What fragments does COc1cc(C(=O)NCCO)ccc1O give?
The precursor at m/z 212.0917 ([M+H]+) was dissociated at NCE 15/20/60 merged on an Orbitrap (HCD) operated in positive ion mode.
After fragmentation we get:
30-100%	151.0388 [C8H7O3+]
5-30%	65.0383 [C5H5+]; 67.0539 [C5H7+]; 95.0488 [C6H7O+]; 108.0202 [C6H4O2+]; 141.0544; 212.0919 [C10H14NO4+]
0-5%	55.0176 [C3H3O+]
